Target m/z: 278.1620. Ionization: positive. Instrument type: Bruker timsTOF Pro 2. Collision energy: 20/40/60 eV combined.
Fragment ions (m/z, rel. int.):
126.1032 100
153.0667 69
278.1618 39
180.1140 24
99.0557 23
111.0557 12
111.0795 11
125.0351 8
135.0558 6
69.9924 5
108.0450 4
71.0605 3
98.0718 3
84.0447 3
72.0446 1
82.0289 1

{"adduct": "[M+H]+", "formula": "C13H19N5O2", "groups": "amide", "smiles": "CCc1nc(CC)n(CCC(=O)Nc2cc(C)on2)n1"}
